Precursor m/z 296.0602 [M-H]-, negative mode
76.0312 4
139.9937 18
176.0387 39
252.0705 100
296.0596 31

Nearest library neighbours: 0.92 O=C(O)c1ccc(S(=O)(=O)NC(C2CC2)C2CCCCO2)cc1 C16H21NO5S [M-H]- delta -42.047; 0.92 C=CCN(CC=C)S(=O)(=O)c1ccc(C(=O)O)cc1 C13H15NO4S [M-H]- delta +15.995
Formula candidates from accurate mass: C12H13FN3O3P (-1.3 ppm), C13H15NO5S (+1.3 ppm), C16H12ClN3O (+2.0 ppm), C11H12ClF4N3 (+6.4 ppm), C7H15ClF3N3O4 (-9.6 ppm); 46 CHNOPSFCl formulas within 10 ppm
So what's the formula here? C13H15NO5S
Candidate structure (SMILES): c1(S(=O)(=O)NC2CC3CCC2O3)ccc(C(=O)O)cc1
Instrument: Bruker timsTOF Pro 2
Energy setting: 20/40/60 eV combined
CCS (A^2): 192.0
